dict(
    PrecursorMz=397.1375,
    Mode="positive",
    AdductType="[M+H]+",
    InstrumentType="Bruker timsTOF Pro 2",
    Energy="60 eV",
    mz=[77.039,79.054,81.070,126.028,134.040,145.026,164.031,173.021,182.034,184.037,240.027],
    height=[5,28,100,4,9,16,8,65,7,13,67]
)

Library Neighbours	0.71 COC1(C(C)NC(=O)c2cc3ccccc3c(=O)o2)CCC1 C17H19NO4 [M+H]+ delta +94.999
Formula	C19H19F3N2O4
Diagnostic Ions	77.039 = phenyl
Smiles	COC(=O)C1CCC(NC(=O)c2cc(-c3ccccc3C(F)(F)F)on2)CC1
